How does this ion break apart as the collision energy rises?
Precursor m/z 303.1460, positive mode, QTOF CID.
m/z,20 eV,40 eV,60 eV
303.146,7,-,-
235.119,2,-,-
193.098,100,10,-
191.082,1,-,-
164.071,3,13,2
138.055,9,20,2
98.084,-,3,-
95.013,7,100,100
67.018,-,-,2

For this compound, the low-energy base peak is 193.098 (C10H13N2O2+) and the high-energy base peak is 95.013 (C5H3O2+).
1. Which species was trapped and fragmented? [M+H]+
2. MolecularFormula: C15H18N4O3
3. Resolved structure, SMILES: O=C(c1ccoc1)N1CCN(Cc2noc(C3CC3)n2)CC1
